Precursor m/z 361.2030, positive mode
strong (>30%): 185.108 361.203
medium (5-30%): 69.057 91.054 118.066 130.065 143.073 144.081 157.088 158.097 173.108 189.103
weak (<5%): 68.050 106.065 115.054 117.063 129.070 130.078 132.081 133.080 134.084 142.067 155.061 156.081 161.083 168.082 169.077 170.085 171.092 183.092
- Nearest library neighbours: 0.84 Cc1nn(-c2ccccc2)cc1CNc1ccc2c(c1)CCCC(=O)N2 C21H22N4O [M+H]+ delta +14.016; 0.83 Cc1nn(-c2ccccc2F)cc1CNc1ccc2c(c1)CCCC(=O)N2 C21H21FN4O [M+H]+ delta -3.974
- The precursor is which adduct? [M+H]+
- Formula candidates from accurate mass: C19H25FN4O2 (-1.2 ppm), C22H24N4O (+2.0 ppm), C19H30F2O2S (+6.3 ppm), C16H29ClN4O3 (+8.1 ppm); 50 CHNOPSFCl formulas within 10 ppm
- Composition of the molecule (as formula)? C22H24N4O
- Moieties: lactam, aniline nitrogen, benzene ring, pyrazole
- Translate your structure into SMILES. Cc1cccc(-n2cc(CNc3ccc4c(c3)CCCC(=O)N4)c(C)n2)c1
- Can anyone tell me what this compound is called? 7-({[3-methyl-1-(3-methylphenyl)-1H-pyrazol-4-yl]methyl}amino)-2,3,4,5-tetrahydro-1H-1-benzazepin-2-one
- Which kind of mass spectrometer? Bruker timsTOF Pro 2
- Which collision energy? 20/40/60 eV combined
- Collision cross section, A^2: 199.7
